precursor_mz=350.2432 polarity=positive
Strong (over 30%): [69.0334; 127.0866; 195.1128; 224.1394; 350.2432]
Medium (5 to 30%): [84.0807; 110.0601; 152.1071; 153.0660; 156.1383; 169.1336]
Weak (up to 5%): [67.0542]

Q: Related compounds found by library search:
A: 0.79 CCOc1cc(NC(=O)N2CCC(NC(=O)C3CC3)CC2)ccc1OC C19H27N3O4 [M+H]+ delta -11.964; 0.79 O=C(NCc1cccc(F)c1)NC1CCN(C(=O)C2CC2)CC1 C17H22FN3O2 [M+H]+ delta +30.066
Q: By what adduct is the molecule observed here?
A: [M+H]+
Q: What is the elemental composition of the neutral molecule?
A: C19H31N3O3
Q: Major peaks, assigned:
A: 224.1394 C11H18N3O2+, 195.1128 C10H15N2O2+, 169.1336 C9H17N2O+, 156.1383 C9H18NO+, 153.0660 C7H9N2O2+, 127.0866 C6H11N2O+, 84.0807 C5H10N+, 69.0334 C4H5O+
Q: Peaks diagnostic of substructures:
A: 84.0807 = tetrahydropyridinium (piperidine type)
Q: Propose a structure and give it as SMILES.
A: O=C(C1CC1)N1CCC(NC(=O)NCC(C)(C)C2=CCOCC2)CC1
Q: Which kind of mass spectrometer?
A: Orbitrap ID-X
Q: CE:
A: NCE 15/20/60 merged
